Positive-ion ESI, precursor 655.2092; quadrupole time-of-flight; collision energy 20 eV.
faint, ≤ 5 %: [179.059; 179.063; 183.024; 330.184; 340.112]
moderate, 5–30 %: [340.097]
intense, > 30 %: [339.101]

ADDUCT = [2M+Na]+
FORMULA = C14H16N6OS
SMILES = c12ccccn1c(NC(=O)NCC(C)c1ncc(C)s1)nn2
